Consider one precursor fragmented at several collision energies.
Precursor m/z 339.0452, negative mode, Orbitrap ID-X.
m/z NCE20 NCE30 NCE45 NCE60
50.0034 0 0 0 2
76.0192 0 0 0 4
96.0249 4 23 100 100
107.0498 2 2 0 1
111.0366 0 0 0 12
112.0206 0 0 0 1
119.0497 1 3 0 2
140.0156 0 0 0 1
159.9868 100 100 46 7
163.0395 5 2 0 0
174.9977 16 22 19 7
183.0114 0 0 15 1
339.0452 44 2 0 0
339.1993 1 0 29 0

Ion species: [M-H]-. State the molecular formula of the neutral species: C14H13FN2O5S. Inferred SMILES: O=C(O)C(Cc1ccc(O)cc1)NS(=O)(=O)c1cncc(F)c1.
